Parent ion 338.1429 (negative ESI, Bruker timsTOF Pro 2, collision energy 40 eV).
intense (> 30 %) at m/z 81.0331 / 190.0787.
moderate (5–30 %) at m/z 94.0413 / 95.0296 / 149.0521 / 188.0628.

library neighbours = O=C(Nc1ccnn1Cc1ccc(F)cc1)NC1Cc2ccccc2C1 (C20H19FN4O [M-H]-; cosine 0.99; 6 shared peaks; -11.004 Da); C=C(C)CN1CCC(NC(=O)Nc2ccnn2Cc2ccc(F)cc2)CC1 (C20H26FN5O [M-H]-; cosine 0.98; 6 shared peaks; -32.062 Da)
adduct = [M-H]-
candidate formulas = C10H20ClF2N9 (+1.0 ppm), C18H18FN5O (+1.9 ppm), C11H26N5O3PS (+2.3 ppm), C10H25N7O2S2 (-2.8 ppm), C15H28ClFNO2P (-8.4 ppm); 42 CHNOPSFCl formulas within 10 ppm
formula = C18H18FN5O
fragments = 190.0787 C10H9FN3-, 188.0628 C10H7FN3-, 94.0413 C4H4N3-
rdbe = 12
smiles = O=C(NCCc1ccccn1)Nc1ccnn1Cc1ccc(F)cc1
